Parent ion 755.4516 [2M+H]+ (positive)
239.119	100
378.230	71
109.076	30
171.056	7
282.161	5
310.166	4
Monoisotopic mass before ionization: 377.2216
Top-ranked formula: C22H27N5O
What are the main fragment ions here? 378.230 C22H28N5O+, 282.161 C17H20N3O+, 239.119 C15H15N2O+, 171.056 C10H7N2O+, 109.076 C6H9N2+
Putative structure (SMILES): c1cccc(-c2c(C(=O)N(C)Cc3cnn(C)c3C)cnn2C2CCCC2)c1
Instrument: Bruker timsTOF Pro 2
Energy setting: stepped 20/40/60 eV
Collision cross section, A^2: 279.6
